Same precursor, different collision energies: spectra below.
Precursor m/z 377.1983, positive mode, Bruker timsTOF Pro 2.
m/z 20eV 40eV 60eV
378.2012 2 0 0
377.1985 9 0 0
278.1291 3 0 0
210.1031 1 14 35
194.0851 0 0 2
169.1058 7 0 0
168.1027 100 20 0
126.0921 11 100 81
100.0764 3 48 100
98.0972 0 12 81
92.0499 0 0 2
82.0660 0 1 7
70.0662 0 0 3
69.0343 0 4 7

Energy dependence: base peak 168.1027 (C9H14NO2+) at low CE -> 100.0764 (C5H10NO+) at high CE.
Adduct: [M+H]+
Fragments: 210.1031 C13H12N3+, 168.1027 C9H14NO2+, 126.0921 C7H12NO+, 100.0764 C5H10NO+, 98.0972 C6H12N+
Formula: C22H24N4O2
Smiles: CC(CC(=O)Nc1ccccc1-c1nc2ccccc2[nH]1)N1CCCCC1=O
